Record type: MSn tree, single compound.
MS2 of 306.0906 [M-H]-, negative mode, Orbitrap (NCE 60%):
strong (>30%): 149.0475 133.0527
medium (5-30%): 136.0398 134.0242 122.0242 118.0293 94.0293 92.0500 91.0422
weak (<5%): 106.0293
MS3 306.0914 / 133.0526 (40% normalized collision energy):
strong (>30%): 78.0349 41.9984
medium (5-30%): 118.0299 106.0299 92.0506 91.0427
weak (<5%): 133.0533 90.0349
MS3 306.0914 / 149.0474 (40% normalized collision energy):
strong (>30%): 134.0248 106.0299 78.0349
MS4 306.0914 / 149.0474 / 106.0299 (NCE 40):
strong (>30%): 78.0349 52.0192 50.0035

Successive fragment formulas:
C14H16N3O3S-, minus C6H9N2O2S gives C8H7NO-
- Assigned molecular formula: C14H17N3O3S
- SMILES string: CCc1nc(C)cn1S(=O)(=O)c1ccc(NC(C)=O)cc1
